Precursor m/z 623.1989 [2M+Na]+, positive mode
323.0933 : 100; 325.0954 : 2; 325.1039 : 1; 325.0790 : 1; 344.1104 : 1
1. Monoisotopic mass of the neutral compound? 300.1045
2. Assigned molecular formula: C15H16N4OS
3. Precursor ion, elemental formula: C30H32N8NaO2S2+
4. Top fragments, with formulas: 323.0933 C15H16N4NaOS+
5. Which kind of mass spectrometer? Bruker timsTOF Pro 2
6. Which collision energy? 20 eV
7. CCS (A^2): 240.3
